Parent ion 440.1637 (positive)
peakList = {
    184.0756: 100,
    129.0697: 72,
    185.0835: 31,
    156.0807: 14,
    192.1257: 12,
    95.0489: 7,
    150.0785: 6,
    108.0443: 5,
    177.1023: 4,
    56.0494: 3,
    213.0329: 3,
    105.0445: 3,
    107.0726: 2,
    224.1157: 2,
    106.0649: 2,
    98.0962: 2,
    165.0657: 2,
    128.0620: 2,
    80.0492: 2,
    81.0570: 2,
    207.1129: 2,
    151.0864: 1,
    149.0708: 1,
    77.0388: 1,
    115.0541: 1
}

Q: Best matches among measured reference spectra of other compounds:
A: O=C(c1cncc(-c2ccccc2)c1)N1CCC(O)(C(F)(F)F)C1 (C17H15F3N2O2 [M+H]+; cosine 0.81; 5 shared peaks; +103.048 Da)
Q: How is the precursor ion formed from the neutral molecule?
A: [M+H]+
Q: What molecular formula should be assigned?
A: C23H25N3O4S
Q: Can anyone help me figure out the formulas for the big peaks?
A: 192.1257 C11H16N2O+, 184.0756 C12H10NO+, 156.0807 C11H10N+
Q: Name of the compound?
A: 1-OXO-N-(4-PHENOXYPHENYL)-2-(PROPAN-2-YL)-1H,2H,3H,4H,5H-PYRROLO[1,2-A][1,4]DIAZEPINE-8-SULFONAMIDE
Q: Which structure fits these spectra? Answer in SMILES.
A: CC(C)N1CCCn2cc(S(=O)(=O)Nc3ccc(Oc4ccccc4)cc3)cc2C1=O
Q: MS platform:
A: Orbitrap ID-X
Q: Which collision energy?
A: 60% (normalized)
